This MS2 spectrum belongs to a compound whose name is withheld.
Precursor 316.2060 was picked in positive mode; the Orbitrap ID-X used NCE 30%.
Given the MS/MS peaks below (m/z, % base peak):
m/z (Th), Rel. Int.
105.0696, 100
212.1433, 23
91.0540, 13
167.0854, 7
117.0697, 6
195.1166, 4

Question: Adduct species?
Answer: [M+H]+
Question: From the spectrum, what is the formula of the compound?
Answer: C23H25N
Question: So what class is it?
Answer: Benzene and substituted derivatives / Diphenylmethanes
Question: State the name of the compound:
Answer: fendiline
Question: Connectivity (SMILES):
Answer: c1ccc(C(CCNC(C)c2ccccc2)c2ccccc2)cc1
